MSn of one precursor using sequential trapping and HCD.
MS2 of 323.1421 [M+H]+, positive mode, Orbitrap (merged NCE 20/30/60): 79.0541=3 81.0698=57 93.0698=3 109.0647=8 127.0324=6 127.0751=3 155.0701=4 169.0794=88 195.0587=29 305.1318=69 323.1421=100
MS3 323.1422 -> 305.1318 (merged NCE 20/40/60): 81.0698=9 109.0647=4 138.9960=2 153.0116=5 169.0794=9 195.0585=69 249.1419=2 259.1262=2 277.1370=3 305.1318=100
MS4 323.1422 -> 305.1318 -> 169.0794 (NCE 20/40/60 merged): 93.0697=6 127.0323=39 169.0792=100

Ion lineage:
C16H23N2O3S+ -(H2O)-> C16H21N2O2S+ -(C8H8O2)-> C8H13N2S+
FORMULA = C16H22N2O3S
SMILES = CC1CCc2nc(NC(=O)C3CCCCC3C(=O)O)sc2C1
